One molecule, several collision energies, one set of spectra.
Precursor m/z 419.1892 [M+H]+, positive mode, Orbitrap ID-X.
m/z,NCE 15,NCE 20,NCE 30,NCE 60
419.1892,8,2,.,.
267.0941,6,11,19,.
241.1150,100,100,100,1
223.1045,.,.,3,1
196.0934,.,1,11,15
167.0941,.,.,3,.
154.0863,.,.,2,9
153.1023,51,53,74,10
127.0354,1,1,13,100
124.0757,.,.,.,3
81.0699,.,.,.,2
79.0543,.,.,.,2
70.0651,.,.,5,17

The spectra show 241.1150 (C12H15F2N2O+) as the strongest signal at low energy, with 127.0354 (C7H5F2+) taking its place at high energy.
FRAGMENTS: 267.0941 C13H13F2N2O2+, 241.1150 C12H15F2N2O+, 196.0934 C11H12F2N+, 153.1023 C8H13N2O+, 127.0354 C7H5F2+, 70.0651 C4H8N+
FORMULA: C21H24F2N4O3
SMILES: O=C(NCc1noc2c1CCCC2)NC1CCCN(Cc2ccc(F)cc2F)C1=O
